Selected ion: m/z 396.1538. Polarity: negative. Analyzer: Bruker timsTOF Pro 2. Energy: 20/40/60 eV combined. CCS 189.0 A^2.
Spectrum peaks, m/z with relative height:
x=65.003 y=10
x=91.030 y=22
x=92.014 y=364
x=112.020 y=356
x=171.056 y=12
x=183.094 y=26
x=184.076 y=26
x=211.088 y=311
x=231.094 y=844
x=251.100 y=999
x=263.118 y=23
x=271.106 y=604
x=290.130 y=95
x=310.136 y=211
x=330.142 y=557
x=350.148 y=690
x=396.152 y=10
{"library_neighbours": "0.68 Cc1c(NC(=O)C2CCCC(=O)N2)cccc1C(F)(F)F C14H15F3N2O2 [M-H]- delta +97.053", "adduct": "[M+HCOO]-", "formula": "C18H20F3N3O", "precursor_ion": "C19H21F3N3O3-", "rdbe": "9", "smiles": "c1cccc(CN2CC(C(=O)NCc3ccc[nH]3)C(C(F)(F)F)C2)c1", "name": "(3S,4S)-1-benzyl-N-[(1H-pyrrol-2-yl)methyl]-4-(trifluoromethyl)pyrrolidine-3-carboxamide"}
